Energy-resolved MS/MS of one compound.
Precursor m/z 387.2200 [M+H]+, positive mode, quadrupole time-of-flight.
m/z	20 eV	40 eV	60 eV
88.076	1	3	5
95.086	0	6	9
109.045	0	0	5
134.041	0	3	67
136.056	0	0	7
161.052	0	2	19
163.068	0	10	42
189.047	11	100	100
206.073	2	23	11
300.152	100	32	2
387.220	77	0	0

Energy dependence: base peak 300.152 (C17H19FN3O+) at low CE -> 189.047 (C10H6FN2O+) at high CE.
Q: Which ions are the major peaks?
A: 300.152 C17H19FN3O+; 206.073 C10H9FN3O+; 189.047 C10H6FN2O+; 163.068 C9H8FN2+; 161.052 C9H6FN2+
Q: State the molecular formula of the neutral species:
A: C21H27FN4O2
Q: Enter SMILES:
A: C1CCCCC1(CNC(=O)c1cncn1-c1ccc(F)cc1)N1CCOCC1
